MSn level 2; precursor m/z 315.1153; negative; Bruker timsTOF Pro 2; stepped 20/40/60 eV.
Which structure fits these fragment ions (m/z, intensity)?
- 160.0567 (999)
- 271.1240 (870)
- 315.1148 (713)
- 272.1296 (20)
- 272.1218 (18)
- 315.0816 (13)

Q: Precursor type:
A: [M-H]-
Q: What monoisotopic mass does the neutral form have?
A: 316.1223
Q: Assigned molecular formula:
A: C17H17FN2O3
Q: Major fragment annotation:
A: 271.1240 C16H16FN2O-; 160.0567 C10H7FN-
Q: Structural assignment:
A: Cc1nc2cc(F)ccc2cc1C(=O)N1CCCC(C(=O)O)C1
